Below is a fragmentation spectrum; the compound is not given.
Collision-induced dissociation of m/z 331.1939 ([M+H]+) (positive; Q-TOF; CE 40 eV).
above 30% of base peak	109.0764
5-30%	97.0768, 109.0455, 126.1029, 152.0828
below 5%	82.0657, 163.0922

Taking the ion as [M+H]+, the neutral mass is 331.1939 - 1.0073 = 330.1866 Da.
Filtering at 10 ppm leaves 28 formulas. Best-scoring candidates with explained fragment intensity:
C15H24F2N4O2 -0.3 ppm, 100%
C16H28FN2O2P -1.9 ppm, 100%
C18H23FN4O +3.1 ppm, 100%
Same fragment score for C18H23FN4O and C15H24F2N4O2; reported formula C18H23FN4O (error +3.1 ppm, RDBE 9).
Assigned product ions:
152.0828 C7H10N3O+, loss of C11H14FN
126.1029 C6H12N3+, loss of C12H12FNO
109.0764 C6H9N2+, loss of C12H15FN2O
109.0455 C7H6F+, loss of C11H18N4O; fluorobenzyl
97.0768 C5H9N2+, loss of C13H15FN2O
For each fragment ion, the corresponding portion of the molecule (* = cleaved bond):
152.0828 *C(=O)NCCc1ccnn1C
126.1029 *NCCc1ccnn1C
109.0764 *CCc1ccnn1C
97.0768 *Cc1ccnn1C
Output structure Cn1nccc1CCNC(=O)NCC1(c2ccc(F)cc2)CCC1, formula C18H23FN4O.
